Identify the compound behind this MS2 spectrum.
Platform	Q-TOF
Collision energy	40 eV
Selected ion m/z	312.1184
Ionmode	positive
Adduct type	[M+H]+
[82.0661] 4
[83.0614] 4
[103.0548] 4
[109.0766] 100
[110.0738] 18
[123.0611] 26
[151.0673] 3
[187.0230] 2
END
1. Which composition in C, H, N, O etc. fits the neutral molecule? C14H18FN3O2S
2. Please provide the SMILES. Cc1cc(S(=O)(=O)NC(C)c2cnn(C)c2)cc(C)c1F
